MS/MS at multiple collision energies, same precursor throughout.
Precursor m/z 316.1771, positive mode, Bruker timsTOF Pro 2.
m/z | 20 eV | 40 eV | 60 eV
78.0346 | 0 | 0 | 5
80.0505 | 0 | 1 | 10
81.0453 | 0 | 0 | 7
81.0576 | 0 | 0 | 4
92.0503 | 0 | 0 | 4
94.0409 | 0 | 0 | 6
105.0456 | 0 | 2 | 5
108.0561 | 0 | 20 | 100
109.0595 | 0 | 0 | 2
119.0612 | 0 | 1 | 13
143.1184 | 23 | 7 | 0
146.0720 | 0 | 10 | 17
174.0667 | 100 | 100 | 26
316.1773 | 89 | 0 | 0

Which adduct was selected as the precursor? [M+H]+. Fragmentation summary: 174.0667 C9H8N3O+, 146.0720 C8H8N3+, 143.1184 C7H15N2O+, 119.0612 C7H7N2+. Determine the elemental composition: C16H21N5O2. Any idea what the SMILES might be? Cc1nc2ccnn2c(C)c1C(=O)N1CC2OCCN(C)C2C1.
